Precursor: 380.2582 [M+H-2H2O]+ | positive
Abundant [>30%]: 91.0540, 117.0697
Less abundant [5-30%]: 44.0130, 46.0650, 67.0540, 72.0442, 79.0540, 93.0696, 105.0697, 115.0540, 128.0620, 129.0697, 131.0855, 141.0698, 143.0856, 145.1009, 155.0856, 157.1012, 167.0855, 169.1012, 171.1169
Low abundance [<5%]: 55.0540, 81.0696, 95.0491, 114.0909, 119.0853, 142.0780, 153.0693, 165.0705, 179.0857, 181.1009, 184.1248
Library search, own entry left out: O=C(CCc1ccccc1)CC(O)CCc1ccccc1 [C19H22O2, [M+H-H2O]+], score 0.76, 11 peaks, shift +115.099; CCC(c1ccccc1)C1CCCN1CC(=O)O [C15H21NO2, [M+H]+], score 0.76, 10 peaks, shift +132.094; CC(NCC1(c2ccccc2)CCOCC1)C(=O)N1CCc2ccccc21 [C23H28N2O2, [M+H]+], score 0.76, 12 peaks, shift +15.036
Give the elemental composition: C25H37NO4
Structure, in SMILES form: CCNC(=O)CCCC=CCC1C(O)CC(O)C1C=CC(O)CCc1ccccc1
What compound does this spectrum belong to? Bimatoprost
MS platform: Orbitrap ID-X
CE: NCE 60
